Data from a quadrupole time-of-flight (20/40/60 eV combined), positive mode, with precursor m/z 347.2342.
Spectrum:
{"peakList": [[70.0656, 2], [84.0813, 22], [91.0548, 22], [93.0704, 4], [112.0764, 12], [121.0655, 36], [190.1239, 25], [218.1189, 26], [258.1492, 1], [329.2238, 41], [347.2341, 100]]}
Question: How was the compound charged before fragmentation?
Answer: [M+H]+
Question: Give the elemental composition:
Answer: C20H30N2O3
Question: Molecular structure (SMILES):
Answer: O=C(COc1ccccc1CNCC1(O)CCCCC1)N1CCCC1
Question: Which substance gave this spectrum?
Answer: 2-[2-({[(1-hydroxycyclohexyl)methyl]amino}methyl)phenoxy]-1-(pyrrolidin-1-yl)ethan-1-one
